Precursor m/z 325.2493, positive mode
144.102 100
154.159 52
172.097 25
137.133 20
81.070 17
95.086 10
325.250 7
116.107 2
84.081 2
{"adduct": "[M+H]+", "candidate_formulas": "C15H33FN2O4 (-1.3 ppm), C18H32N2O3 (+2.3 ppm), C12H33N6O2P (+5.4 ppm), C18H35ClF2 (+7.7 ppm), C16H31F3N2O (+9.8 ppm); 12 CHNOPSFCl formulas within 10 ppm", "formula": "C18H32N2O3", "smiles": "COCC(=O)NC(C(=O)NCC1CC1C1CCCCC1)C(C)C", "instrument": "Bruker timsTOF Pro 2", "collision_energy": "20 eV", "ccs": "186.4"}
